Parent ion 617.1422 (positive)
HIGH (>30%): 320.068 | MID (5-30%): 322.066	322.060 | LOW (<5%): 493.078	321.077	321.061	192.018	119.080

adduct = [2M+Na]+
formula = C14H16ClNO4
smiles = Cc1cc(C(=O)NC2(C(=O)O)CCOCC2)ccc1Cl
instrument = Bruker timsTOF Pro 2
collision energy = 40 eV
ccs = 249.7
